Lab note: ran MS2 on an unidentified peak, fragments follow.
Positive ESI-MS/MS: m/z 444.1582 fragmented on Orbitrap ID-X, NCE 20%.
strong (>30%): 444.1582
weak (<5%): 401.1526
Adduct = [M+H]+
Precursor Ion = C22H26N3O5S+
Formula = C22H25N3O5S
Rdbe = 12
Name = 1-{2-METHOXY-5-[5-(2-METHOXYPHENYL)-1,3,4-OXADIAZOL-2-YL]BENZENESULFONYL}AZEPANE
Smiles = c1(OC)ccccc1-c1nnc(-c2ccc(OC)c(S(=O)(=O)N3CCCCCC3)c2)o1
